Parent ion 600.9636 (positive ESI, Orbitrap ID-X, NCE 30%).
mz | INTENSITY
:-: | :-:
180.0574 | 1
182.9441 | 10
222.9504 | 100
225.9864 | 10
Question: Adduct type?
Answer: [M+H]+
Question: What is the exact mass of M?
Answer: 599.9563
Question: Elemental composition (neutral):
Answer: C25H19Br2ClN4O2
Question: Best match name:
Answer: eIF4A3-IN-2
Question: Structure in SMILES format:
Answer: O=C(c1cnn2cc(Br)ccc12)N1CCN(C(=O)c2ccc(Br)cc2)C(c2ccc(Cl)cc2)C1
